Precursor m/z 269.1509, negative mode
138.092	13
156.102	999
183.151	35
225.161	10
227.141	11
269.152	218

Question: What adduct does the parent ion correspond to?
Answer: [M-H]-
Question: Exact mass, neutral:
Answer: 270.1580
Question: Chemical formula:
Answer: C13H22N2O4
Question: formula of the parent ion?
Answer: C13H21N2O4-
Question: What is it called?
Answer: 3-{1-[2-(N-methylacetamido)acetyl]piperidin-2-yl}propanoic acid
Question: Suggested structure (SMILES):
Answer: CC(=O)N(C)CC(=O)N1CCCCC1CCC(=O)O
Question: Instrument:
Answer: Bruker timsTOF Pro 2
Question: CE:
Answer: 20 eV
Question: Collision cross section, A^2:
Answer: 167.3
